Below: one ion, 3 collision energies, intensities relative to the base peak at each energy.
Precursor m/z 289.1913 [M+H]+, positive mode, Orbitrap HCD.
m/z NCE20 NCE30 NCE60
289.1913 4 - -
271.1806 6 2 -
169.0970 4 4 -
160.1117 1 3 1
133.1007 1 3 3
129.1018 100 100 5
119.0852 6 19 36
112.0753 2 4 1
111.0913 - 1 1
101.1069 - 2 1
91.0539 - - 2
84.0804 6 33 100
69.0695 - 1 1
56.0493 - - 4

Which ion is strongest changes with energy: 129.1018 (C6H13N2O+) at the low end, 84.0804 (C5H10N+) at the high end.
Which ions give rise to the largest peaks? 129.1018 C6H13N2O+; 119.0852 C9H11+; 84.0804 C5H10N+. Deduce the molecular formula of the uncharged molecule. C17H24N2O2. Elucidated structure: c1c(C)ccc(CCC(=O)NC2CCCCNC2=O)c1C.
